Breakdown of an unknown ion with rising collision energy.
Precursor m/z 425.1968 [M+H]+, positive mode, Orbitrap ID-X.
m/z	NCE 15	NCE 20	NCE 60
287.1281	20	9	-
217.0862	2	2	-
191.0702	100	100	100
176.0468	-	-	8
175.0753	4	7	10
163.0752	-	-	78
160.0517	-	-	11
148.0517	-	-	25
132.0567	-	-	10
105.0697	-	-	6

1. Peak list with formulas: 287.1281 C17H19O4+, 191.0702 C11H11O3+, 163.0752 C10H11O2+, 160.0517 C10H8O2+, 148.0517 C9H8O2+, 132.0567 C9H8O+
2. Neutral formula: C25H28O6
3. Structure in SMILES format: COc1ccc(C=CC(=O)C(C)(C)C(=O)C=Cc2ccc(OC)c(OC)c2)cc1OC
4. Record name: FLLL31
